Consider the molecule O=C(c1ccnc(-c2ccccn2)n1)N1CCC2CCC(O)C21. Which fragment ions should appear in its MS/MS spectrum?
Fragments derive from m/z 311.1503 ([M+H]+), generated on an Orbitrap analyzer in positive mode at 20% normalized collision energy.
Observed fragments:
Tall (30-100%) at m/z 311.1507 [C17H19N4O2+].
Medium (5-30%) at m/z 93.0699 [C7H9+] / 201.0773 [C10H9N4O+] / 265.1453 [C16H17N4+] / 293.1402 [C17H17N4O+].
Short (0-5%) at m/z 213.0775 [C11H9N4O+].
